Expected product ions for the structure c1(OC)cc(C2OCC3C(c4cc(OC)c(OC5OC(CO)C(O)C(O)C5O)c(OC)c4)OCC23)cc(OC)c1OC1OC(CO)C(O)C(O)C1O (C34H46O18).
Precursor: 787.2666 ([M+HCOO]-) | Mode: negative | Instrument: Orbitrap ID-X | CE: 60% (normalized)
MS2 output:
137.024	13
151.004	18
152.048	8
166.027	100
167.035	4
177.019	4
181.050	93
387.106	24
